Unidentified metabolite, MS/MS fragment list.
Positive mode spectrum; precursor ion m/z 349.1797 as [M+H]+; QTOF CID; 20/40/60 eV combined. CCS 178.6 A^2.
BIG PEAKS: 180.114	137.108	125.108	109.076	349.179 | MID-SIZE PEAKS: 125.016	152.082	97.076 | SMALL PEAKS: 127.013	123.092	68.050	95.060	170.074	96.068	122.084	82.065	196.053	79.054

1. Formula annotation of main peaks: 180.114 C9H14N3O+, 137.108 C8H13N2+, 125.108 C7H13N2+
2. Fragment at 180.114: C9H14N3O+
3. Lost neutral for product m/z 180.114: C9H12ClN
4. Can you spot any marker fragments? 125.016 = chlorobenzyl
5. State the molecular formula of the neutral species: C18H25ClN4O
6. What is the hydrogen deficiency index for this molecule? 8
7. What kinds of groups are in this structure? urea; benzene ring; pyrazole; aryl chloride
8. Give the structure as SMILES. c1cc(Cl)cc(CN(CC)C(=O)NCc2c(C)nn(CC)c2C)c1
